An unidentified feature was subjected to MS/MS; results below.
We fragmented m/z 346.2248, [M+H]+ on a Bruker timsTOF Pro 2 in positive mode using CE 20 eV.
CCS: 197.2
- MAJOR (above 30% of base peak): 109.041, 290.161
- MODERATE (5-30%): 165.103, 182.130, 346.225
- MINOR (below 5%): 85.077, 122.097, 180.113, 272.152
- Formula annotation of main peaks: 290.161 C14H20N5O2+; 182.130 C9H16N3O+; 180.113 C9H14N3O+; 165.103 C9H13N2O+; 109.041 C5H5N2O+
- Can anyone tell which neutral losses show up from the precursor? C4H8 (butene) to 290.161
- What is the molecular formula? C18H27N5O2
- how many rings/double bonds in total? 8
- Molecular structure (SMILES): Cc1nn(C(C)(C)C)cc1C(=O)NC(c1nc(C2CC2)no1)C(C)C
- Which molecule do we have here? 1-tert-butyl-N-[1-(3-cyclopropyl-1,2,4-oxadiazol-5-yl)-2-methylpropyl]-3-methyl-1H-pyrazole-4-carboxamide
